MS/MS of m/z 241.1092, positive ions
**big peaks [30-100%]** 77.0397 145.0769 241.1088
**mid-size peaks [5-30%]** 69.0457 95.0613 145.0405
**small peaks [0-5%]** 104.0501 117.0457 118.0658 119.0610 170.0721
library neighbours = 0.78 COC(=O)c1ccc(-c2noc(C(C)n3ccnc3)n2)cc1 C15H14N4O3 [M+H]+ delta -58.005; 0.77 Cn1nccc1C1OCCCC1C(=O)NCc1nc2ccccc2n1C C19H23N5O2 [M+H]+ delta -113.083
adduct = [M+H]+
candidate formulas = C10H21FOS2 (+0.6 ppm), C10H13FN4O2 (-1.4 ppm), C13H12N4O (+3.4 ppm), C9H20O5S (-5.1 ppm), C12H16O5 (+9.0 ppm); 15 CHNOPSFCl formulas within 10 ppm
formula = C13H12N4O
precursor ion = C13H13N4O+
fragments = 145.0769 C9H9N2+; 145.0405 C8H5N2O+; 95.0613 C5H7N2+; 77.0397 C6H5+; 69.0457 C3H5N2+
diagnostic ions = 77.0397 = phenyl
smiles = CC(c1nc(-c2ccccc2)no1)n1ccnc1
instrument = Bruker timsTOF Pro 2
collision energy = 20/40/60 eV combined
ccs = 160.8
